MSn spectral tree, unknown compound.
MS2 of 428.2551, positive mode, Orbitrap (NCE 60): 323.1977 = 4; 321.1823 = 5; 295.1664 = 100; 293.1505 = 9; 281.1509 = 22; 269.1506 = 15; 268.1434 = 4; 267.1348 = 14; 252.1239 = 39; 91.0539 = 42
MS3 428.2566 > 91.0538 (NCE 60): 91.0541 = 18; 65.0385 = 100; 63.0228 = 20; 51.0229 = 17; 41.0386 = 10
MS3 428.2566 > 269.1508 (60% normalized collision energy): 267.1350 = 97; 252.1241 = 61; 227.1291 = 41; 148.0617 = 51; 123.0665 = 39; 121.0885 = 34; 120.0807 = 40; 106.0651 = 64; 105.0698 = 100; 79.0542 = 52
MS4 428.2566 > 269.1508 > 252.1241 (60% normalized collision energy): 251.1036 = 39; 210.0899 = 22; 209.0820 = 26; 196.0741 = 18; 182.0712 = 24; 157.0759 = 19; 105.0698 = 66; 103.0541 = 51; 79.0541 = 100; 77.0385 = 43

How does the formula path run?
C25H30N7+ -(C18H23N7)-> C7H7+
C25H30N7+ -(C11H13N)-> C14H17N6+ -(H3N)-> C14H14N5+
Identify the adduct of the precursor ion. [M+H]+
State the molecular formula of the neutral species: C25H29N7
What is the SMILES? Cc1ccc(Nc2nc(N3CCN(Cc4ccccc4)CC3)nc3c2cnn3C)cc1C
